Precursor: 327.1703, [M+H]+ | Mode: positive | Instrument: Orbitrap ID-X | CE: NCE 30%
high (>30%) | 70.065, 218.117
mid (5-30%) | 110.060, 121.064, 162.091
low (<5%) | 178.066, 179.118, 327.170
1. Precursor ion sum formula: C19H23N2O3+
2. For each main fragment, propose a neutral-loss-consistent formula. 218.117 C13H16NO2+, 110.060 C6H8NO+, 70.065 C4H8N+
3. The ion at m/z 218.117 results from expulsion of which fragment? C6H7NO
4. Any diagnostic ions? 121.064 = methoxybenzyl, 70.065 = pyrrolinium (proline/pyrrolidine immonium)
5. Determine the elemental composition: C19H22N2O3
6. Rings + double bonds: 10
7. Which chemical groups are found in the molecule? amide; methoxy; benzene ring; pyridine; pyrrolidine
8. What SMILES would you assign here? Cc1ccc(OC2CCN(C(=O)Cc3ccc(OC)cc3)C2)nc1
